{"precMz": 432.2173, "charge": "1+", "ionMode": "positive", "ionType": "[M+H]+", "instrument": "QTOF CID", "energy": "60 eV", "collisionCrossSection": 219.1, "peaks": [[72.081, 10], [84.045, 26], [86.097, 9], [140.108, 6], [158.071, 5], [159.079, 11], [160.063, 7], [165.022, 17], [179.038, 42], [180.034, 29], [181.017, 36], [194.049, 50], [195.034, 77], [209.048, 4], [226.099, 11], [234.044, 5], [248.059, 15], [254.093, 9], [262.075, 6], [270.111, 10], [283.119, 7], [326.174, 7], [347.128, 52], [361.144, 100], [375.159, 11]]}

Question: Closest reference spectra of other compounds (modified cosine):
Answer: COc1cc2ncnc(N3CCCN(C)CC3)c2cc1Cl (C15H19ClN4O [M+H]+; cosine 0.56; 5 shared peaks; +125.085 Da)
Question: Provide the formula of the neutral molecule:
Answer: C22H30ClN5O2
Question: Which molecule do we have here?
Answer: 4-{3-[3-chloro-4-(4-methyl-1,4-diazepan-1-yl)phenyl]-1,2,4-oxadiazol-5-yl}-1-(2-methylpropyl)pyrrolidin-2-one
Question: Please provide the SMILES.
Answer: CC(C)CN1CC(c2nc(-c3ccc(N4CCCN(C)CC4)c(Cl)c3)no2)CC1=O
